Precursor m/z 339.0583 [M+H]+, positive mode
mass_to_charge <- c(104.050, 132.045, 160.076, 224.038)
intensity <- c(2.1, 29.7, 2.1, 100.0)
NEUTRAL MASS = 338.0507
FORMULA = C13H14N4O3S2
NAME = 4-(1,1-dioxo-1lambda6,2-thiazolidin-2-yl)-N-(5-methyl-1,3,4-thiadiazol-2-yl)benzamide
SMILES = Cc1nnc(NC(=O)c2ccc(N3CCCS3(=O)=O)cc2)s1
INSTRUMENT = Bruker timsTOF Pro 2
COLLISION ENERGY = 40 eV
CCS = 182.1
